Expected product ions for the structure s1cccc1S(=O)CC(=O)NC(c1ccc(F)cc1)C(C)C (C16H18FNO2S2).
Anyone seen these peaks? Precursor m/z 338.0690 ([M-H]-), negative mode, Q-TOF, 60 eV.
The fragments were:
[
60.9769:11.0
82.9960:100.0
92.9803:11.8
126.9655:3.4
]
CCS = 174.5
